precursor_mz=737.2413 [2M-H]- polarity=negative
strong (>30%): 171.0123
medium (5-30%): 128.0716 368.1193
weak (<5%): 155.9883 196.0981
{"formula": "C17H23NO6S", "fragments": "196.0981 C10H14NO3-, 171.0123 C7H7O3S-, 128.0716 C6H10NO2-", "smiles": "CC1(C(=O)O)CCN(C(=O)CCCOc2ccc(S(C)(=O)=O)cc2)C1", "instrument": "Bruker timsTOF Pro 2", "collision_energy": "60 eV", "ccs": "256.1"}
